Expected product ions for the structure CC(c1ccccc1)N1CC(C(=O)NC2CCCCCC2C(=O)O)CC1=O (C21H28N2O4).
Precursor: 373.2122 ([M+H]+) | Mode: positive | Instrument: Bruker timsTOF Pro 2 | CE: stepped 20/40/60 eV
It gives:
# HIGH [> 30 %]
251.140 [C13H19N2O3+],105.071 [C8H9+],123.081 [C8H11O+],269.151 [C13H21N2O4+],95.086 [C7H11+]
# MID [5–30 %]
111.056 [C5H7N2O+],373.213 [C21H29N2O4+]
CCS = 189.8
